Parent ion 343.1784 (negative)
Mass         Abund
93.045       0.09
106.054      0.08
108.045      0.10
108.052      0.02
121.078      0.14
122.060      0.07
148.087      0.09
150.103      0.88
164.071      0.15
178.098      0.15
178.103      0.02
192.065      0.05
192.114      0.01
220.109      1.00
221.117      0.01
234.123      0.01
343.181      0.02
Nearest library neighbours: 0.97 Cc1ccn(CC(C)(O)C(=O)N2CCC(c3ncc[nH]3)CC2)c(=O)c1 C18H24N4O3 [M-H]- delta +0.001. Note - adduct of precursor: [M-H]-. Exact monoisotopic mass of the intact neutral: 344.1848. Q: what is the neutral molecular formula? C18H24N4O3. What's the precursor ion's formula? C18H23N4O3-. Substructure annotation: amide, alcohol, pyridine, piperidine, imidazole. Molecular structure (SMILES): Cc1ccn(CC(C)(O)C(=O)N2CCC(c3c[nH]cn3)CC2)c(=O)c1. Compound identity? 1-{2-hydroxy-3-[4-(1H-imidazol-4-yl)piperidin-1-yl]-2-methyl-3-oxopropyl}-4-methyl-1,2-dihydropyridin-2-one. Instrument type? Bruker timsTOF Pro 2. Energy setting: stepped 20/40/60 eV. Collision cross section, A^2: 181.3.
